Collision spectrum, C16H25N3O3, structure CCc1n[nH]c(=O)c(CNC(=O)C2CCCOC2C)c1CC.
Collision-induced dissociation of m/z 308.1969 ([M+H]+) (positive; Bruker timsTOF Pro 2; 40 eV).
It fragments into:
'82.0651': 25, '92.0499': 26, '94.0656': 23, '99.0812': 202, '109.0768': 35, '110.0607': 30, '137.0713': 21, '137.1081': 284, '165.1032': 999, '182.1299': 83
